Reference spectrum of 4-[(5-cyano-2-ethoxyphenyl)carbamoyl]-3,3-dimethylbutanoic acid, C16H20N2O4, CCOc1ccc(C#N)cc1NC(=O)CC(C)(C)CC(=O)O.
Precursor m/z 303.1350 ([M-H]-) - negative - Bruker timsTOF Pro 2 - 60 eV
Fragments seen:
89.0261 = 21 / 105.0214 = 89 / 116.0137 = 53 / 132.0327 = 999 / 133.0402 = 862 / 156.0328 = 26 / 159.0200 = 185.
Collision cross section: 172.3
